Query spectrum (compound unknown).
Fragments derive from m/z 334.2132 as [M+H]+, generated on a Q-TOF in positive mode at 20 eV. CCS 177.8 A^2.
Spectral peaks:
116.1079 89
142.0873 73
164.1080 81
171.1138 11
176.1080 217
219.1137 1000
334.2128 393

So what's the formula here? C18H27N3O3
Contained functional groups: alcohol, aniline nitrogen, urea, benzene ring, piperidine, morpholine
In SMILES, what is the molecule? C(O)C1CCCN(C(=O)NCc2ccccc2N2CCOCC2)C1
Chemical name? 3-(hydroxymethyl)-N-{[2-(morpholin-4-yl)phenyl]methyl}piperidine-1-carboxamide
